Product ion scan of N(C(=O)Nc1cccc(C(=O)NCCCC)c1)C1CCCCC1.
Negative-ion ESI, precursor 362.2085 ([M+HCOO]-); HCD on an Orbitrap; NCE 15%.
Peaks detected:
44.9977:447 191.1182:123[C11H15N2O-] 316.2021:999[C18H26N3O2-] 362.2076:123
